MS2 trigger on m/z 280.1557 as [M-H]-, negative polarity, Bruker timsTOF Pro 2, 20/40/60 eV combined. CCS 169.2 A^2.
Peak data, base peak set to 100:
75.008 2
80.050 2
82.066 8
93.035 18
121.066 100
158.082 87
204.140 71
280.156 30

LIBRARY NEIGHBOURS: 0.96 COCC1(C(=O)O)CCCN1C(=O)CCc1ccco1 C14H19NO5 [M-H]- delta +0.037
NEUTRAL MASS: 281.1627
FORMULA: C15H23NO4
GROUPS: carboxylic acid; amide; methoxy; pyrrolidine
SMILES: COCC1(C(=O)O)CCCN1C(=O)C=C1CCCCC1
